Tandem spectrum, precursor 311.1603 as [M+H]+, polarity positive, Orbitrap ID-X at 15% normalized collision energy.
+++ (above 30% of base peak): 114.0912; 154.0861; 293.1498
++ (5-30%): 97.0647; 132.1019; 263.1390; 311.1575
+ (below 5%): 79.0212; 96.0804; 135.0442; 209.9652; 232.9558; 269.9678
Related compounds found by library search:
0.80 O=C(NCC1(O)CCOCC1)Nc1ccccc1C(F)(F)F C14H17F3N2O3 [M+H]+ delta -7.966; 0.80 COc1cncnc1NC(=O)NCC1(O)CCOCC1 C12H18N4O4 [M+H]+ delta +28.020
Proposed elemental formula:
C15H22N2O5
Which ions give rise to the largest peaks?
293.1498 C15H21N2O4+; 263.1390 C14H19N2O3+; 154.0861 C8H12NO2+; 132.1019 C6H14NO2+; 114.0912 C6H12NO+; 97.0647 C6H9O+
Observed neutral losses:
H2O (water) to 293.1498
Degree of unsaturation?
6
Give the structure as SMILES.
COc1ccc(NC(=O)NCC2(O)CCOCC2)c(OC)c1
